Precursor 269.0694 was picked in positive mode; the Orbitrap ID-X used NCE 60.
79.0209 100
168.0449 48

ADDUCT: [M+Na]+
CANDIDATE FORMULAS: C13H11FN2O2 (-1.1 ppm), C10H15ClF4 (+1.4 ppm), C15H15ClO (-3.9 ppm), C8H11F5N2O (+4.2 ppm); 10 CHNOPSFCl formulas within 5 ppm
FORMULA: C13H11FN2O2
RDBE: 9
GROUPS: carboxylic acid, benzene ring, pyrazole, aryl fluoride
SMILES: O=C(O)c1nn(-c2ccccc2F)c2c1CCC2
